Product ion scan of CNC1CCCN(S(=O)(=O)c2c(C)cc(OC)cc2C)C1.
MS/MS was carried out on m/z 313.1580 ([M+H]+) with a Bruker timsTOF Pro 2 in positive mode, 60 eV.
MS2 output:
above 30% of base peak | 77.0399 [C6H5+]	79.0555 [C6H7+]	91.0555 [C7H7+]	103.0553 [C8H7+]	105.0710 [C8H9+]	135.0815 [C9H11O+]
5-30% | 84.0820 [C5H10N+]	119.0498 [C8H7O+]	120.0576 [C8H8O+]	123.0812 [C8H11O+]	151.0759
below 5% | 108.0579
